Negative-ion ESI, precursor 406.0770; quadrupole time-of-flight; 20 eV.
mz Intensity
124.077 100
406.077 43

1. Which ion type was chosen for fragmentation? [M-H]-
2. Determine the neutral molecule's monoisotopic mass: 407.0845
3. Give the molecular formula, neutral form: C18H22BrN3O3
4. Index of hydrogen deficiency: 9
5. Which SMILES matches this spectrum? Cc1cc(Br)ccc1NC(=O)CN(C)C(=O)c1cc(C(C)(C)C)on1
